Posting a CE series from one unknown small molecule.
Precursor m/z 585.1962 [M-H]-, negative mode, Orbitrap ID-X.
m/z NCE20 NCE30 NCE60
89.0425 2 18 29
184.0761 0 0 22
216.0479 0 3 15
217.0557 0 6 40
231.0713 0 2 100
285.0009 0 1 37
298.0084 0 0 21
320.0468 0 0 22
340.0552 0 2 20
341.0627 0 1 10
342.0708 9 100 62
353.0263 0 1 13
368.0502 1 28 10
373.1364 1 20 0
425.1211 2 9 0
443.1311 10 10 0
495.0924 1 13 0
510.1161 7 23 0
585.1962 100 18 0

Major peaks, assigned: 495.0924 C29H20ClN2O2S-, 342.0708 C19H17ClNOS-, 340.0552 C19H15ClNOS-, 89.0425 C4H9S-
Determine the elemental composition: C34H35ClN2O3S
State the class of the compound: Quinolines and derivatives
Name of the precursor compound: Quiflapon
Suggested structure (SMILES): CC(C)(C)Sc1c(CC(C)(C)C(=O)O)n(Cc2ccc(Cl)cc2)c2ccc(OCc3ccc4ccccc4n3)cc12
